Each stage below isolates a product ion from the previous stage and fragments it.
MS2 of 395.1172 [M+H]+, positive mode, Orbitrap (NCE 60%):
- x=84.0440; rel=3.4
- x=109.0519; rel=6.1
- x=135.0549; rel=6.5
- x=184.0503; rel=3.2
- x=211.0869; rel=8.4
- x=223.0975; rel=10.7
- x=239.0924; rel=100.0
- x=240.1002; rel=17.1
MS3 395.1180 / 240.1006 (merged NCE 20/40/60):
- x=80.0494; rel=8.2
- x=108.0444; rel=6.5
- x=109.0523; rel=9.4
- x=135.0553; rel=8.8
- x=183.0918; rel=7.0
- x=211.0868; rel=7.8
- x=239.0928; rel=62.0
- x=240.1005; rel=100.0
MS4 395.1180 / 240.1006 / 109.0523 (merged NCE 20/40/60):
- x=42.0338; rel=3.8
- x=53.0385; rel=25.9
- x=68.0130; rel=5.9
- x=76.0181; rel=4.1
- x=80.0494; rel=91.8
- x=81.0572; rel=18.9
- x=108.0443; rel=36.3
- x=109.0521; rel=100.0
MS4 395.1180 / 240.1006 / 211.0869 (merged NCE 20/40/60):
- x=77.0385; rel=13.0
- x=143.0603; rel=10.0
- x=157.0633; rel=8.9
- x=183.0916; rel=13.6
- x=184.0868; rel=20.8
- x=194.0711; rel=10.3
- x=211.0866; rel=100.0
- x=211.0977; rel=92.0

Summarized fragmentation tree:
C20H19N4O3S+, minus C7H7O2S gives C13H12N4O+, minus HN2 gives C13H11N2O+
Give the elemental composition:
C20H18N4O3S
Structure, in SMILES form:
Cc1ccc(S(=O)(=O)c2c(Nc3ccccc3)[nH]n3c(=O)cc(C)nc23)cc1
